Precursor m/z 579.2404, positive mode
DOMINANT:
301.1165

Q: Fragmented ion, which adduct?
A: [2M+Na]+
Q: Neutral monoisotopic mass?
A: 278.1267
Q: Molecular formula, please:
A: C14H18N2O4
Q: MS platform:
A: Bruker timsTOF Pro 2
Q: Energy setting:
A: 20 eV
Q: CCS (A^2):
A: 237.8
